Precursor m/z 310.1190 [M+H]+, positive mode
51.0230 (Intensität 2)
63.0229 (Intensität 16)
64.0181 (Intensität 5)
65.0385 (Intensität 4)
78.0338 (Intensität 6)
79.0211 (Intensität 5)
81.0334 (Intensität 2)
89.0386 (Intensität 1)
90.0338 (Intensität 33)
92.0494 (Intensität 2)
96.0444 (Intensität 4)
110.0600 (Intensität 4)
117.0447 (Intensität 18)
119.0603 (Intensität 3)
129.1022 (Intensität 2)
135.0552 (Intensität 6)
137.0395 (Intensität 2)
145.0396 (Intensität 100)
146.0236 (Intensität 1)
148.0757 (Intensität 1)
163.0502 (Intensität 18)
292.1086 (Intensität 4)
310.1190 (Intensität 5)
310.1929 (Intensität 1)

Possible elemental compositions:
C17H15N3O3 (+1.2 ppm), C12H18F3N3OS (-1.8 ppm), C9H19N5O5S (+3.3 ppm), C15H20NO4P (-4.1 ppm); 20 CHNOPSFCl formulas within 5 ppm
Provide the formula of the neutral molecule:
C17H15N3O3
Give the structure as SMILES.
O=C(NCC(C(=O)O)c1ccccc1)c1cnn2ccccc12
Instrument:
Orbitrap ID-X, MSn scans merged into one pseudo-MS2
Which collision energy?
stepped or merged NCE 15/20/40/60
